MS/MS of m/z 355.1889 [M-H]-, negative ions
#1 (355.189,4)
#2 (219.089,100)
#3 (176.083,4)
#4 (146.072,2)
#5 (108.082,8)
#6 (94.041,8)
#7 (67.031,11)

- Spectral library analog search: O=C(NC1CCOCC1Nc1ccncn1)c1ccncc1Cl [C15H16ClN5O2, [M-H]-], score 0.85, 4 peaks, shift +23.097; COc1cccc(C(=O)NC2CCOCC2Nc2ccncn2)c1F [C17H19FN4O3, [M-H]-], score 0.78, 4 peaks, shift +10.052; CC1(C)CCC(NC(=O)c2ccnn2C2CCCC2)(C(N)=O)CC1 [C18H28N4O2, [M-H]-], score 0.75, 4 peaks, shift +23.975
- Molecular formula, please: C18H24N6O2
- Calc. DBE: 10
- In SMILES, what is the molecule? O=C(NC1CCOCC1Nc1ccncn1)c1ccnn1C1CCCC1
- Which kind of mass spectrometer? Bruker timsTOF Pro 2
- CE: 40 eV
- Collision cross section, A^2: 188.5
